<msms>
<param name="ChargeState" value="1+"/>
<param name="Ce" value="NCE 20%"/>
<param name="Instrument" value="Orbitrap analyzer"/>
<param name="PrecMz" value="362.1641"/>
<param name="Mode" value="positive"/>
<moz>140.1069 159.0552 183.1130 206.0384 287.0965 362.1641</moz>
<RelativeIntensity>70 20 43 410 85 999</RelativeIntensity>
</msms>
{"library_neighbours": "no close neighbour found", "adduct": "[M+H]+", "formula": "C17H23N5O2S", "fragments": "287.0965 C14H15N4OS+, 206.0384 C9H8N3OS+, 183.1130 C9H15N2O2+, 140.1069 C8H14NO+", "rdbe": "9", "smiles": "N1(C)CCOC2CCN(C(=O)c3cnn(-c4nc(CC)cs4)c3)CC21"}
